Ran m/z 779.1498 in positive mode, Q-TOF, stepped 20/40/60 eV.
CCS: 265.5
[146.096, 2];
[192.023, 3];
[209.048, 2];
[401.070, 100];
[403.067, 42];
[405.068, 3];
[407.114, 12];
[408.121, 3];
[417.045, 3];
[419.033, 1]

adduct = [2M+Na]+
neutral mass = 378.0805
formula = C18H19ClN2O3S
smiles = CC1Cc2ccccc2N1CC(=O)Nc1cc(S(C)(=O)=O)ccc1Cl
